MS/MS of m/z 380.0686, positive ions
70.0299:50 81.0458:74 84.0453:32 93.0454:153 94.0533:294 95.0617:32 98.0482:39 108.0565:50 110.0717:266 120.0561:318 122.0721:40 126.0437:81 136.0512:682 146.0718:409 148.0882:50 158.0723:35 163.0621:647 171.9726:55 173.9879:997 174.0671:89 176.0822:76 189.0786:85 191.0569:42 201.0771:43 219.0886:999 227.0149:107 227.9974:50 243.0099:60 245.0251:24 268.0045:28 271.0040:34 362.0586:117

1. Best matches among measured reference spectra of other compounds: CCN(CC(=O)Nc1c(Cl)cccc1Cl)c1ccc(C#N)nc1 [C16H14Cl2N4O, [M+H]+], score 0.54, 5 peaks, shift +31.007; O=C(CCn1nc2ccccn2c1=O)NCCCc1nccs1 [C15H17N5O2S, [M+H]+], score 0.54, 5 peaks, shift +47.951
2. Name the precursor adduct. [M+H]+
3. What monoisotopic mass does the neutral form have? 379.0603
4. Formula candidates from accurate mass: C12H18N3O7PS (+2.7 ppm), C16H15Cl2N5O2 (+2.8 ppm), C12H13ClF3N7S (+5.1 ppm); 159 CHNOPSFCl formulas within 10 ppm
5. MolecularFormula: C16H15Cl2N5O2
6. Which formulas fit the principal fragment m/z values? 362.0586 C16H14Cl2N5O+, 173.9879 C7H6Cl2N+, 163.0621 C7H7N4O+, 136.0512 C6H6N3O+, 120.0561 C6H6N3+, 110.0717 C5H8N3+, 94.0533 C5H6N2+, 93.0454 C5H5N2+
7. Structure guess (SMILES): O=C(NCc1ccncn1)NC1CCN(c2ccc(Cl)cc2Cl)C1=O
8. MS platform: Bruker timsTOF Pro 2
9. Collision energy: 40 eV
10. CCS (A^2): 173.8
